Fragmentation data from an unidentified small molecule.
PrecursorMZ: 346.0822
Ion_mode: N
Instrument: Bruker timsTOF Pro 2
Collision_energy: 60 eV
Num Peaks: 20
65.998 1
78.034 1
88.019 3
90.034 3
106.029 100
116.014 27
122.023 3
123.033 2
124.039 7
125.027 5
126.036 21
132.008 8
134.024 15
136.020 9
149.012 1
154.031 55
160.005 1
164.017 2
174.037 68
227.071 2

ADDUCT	[M-H]-
FRAGMENTS	174.037 C7H6F2NO2-, 154.031 C7H5FNO2-, 106.029 C6H4NO-
FORMULA	C14H13F4N3O3
SMILES	CC(C(=O)Nc1ccc(OC(F)F)cc1OC(F)F)n1ccnc1
